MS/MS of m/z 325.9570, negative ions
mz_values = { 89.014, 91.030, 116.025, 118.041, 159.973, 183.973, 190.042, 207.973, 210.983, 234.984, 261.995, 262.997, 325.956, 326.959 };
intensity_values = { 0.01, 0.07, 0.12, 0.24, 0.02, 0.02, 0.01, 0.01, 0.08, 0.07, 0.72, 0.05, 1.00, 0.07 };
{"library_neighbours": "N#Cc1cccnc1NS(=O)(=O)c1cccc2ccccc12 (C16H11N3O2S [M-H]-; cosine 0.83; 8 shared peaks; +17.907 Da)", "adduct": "[M-H]-", "neutral_mass": "326.9636", "formula": "C12H7Cl2N3O2S", "precursor_ion": "C12H6Cl2N3O2S-", "fragments": "118.041 C6H4N3-, 116.025 C6H2N3-, 91.030 C5H3N2-", "smiles": "c1cc(S(=O)(=O)Nc2ccc(C#N)cn2)cc(Cl)c1Cl", "instrument": "Bruker timsTOF Pro 2", "collision_energy": "20/40/60 eV combined", "ccs": "165.7"}
